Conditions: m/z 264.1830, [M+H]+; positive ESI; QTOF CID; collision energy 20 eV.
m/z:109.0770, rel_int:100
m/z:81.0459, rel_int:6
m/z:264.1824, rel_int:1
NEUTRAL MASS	263.1746
CANDIDATE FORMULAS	C10H22FN5O2 (-0.1 ppm), C12H26ClN3O (-2.7 ppm), C13H21N5O (+4.2 ppm); 7 CHNOPSFCl formulas within 10 ppm
FORMULA	C13H21N5O
RDBE	6
SMILES	CCn1cc(CNc2nnc(CC(C)(C)C)o2)cn1
NAME	5-(2,2-dimethylpropyl)-N-[(1-ethyl-1H-pyrazol-4-yl)methyl]-1,3,4-oxadiazol-2-amine
